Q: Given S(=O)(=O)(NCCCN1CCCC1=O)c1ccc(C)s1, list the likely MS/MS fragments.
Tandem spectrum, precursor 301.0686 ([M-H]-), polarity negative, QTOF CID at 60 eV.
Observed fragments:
63.9618 5 O2S-
64.9699 3 HO2S-
77.9653 53 NO2S-
96.0029 7 C5H4S-
97.0114 100 C5H5S-
CCS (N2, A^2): 170.7
